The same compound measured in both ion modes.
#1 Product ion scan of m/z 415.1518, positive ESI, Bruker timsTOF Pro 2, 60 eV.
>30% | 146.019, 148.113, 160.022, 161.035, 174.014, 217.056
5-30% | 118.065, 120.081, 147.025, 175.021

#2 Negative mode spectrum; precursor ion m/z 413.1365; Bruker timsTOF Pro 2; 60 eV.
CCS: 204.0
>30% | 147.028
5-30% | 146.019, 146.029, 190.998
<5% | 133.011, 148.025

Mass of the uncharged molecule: 414.1445 from 415.1518 as [M+H]+, 414.1438 from 413.1365 as [M-H]-.
- Neutral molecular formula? C22H26N2O2S2
- Assign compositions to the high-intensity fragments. from the [M+H]+ precursor, 217.056 C12H11NOS+, 174.014 C10H6OS+, 160.022 C9H6NS+, 148.113 C10H14N+, 146.019 C9H6S+
- Structure, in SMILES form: CCN(CCNC(=O)c1sc2ccccc2c1CS(C)=O)c1ccccc1C
